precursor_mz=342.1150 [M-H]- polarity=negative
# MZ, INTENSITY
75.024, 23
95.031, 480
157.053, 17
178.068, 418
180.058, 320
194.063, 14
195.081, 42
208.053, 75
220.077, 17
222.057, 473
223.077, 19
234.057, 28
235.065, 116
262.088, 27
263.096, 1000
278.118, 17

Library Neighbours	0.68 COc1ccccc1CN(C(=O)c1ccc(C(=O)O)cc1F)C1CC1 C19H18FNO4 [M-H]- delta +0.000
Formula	C19H18FNO4
Smiles	COc1ccc(CN(C(=O)c2ccc(C(=O)O)cc2F)C2CC2)cc1
Instrument	Bruker timsTOF Pro 2
Collision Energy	40 eV
Ccs	188.9
